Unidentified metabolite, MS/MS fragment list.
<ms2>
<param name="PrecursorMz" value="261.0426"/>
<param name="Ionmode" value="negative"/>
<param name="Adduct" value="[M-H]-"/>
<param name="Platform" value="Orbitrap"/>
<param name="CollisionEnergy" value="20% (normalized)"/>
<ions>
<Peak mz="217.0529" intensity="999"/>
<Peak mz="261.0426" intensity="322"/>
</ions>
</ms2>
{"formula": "C13H11ClN2O2", "groups": "carboxylic acid, aniline nitrogen, benzene ring, pyridine, aryl chloride", "smiles": "Cc1c(Cl)cccc1Nc1ncccc1C(=O)O", "name": "Clonixin"}
